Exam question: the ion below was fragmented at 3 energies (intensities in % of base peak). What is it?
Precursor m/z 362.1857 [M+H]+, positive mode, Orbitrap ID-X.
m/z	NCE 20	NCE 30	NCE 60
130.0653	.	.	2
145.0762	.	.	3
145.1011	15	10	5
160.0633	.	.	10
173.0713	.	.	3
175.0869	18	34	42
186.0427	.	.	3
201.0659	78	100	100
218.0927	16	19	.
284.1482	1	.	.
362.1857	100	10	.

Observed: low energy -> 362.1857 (C22H24N3O2+) base peak; high energy -> 201.0659 (C11H9N2O2+) base peak.
- Identify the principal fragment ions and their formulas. 218.0927 C11H12N3O2+, 201.0659 C11H9N2O2+, 175.0869 C10H11N2O+, 160.0633 C9H8N2O+, 145.1011 C11H13+
- Which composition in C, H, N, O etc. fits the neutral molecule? C22H23N3O2
- Annotation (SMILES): Cn1c(=O)ccc2ccc(NC(=O)NC3(C)CCCc4ccccc43)cc21
